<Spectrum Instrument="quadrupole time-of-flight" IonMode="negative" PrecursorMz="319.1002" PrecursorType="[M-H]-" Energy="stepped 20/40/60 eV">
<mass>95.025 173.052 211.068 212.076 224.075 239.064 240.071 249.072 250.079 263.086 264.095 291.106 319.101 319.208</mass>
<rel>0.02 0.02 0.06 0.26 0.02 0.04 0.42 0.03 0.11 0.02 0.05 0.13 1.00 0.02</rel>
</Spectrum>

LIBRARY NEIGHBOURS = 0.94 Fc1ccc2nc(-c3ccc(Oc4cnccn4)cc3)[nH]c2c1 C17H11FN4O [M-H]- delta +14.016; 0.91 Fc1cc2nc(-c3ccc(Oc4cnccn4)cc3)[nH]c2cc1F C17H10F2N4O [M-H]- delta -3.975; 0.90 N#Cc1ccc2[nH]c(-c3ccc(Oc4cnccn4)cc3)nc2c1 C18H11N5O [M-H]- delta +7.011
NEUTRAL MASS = 320.1073
CANDIDATE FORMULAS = C18H13FN4O (+0.4 ppm), C12H18ClF5N2 (-1.2 ppm), C17H20O4S (-2.4 ppm), C13H19F2N2O3P (-8.3 ppm), C12H17F5O4 (+8.7 ppm); 59 CHNOPSFCl formulas within 10 ppm
FORMULA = C18H13FN4O
SMILES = c1cc(-c2nc3cc(C)cc(F)c3[nH]2)ccc1Oc1cnccn1
